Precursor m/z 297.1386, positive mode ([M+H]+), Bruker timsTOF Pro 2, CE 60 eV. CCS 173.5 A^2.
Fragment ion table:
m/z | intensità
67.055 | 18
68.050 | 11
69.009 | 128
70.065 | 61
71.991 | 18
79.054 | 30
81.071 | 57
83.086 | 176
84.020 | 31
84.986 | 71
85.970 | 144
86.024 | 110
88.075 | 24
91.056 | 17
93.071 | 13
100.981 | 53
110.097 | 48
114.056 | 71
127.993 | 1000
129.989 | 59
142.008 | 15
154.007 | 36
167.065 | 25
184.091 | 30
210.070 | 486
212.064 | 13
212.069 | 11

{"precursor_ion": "C13H21N4O2S+", "formula": "C13H20N4O2S", "rdbe": "6", "smiles": "c1(C2CCCCC2)nnc(NC(=O)N2CCC(O)C2)s1"}
